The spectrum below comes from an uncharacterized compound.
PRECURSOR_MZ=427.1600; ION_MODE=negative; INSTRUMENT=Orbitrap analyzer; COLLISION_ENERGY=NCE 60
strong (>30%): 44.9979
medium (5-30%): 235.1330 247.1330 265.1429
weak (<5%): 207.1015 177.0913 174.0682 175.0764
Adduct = [M+HCOO]-
Precursor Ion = C20H27O10-
Formula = C19H26O8
Smiles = CC(=O)OCC12CC(OC(C)=O)C(C)=CC1OC1C(O)C(O)C2(C)C12CO2
Reported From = Magnolia denudata, Magnolia ovata, Magnolia acuminata
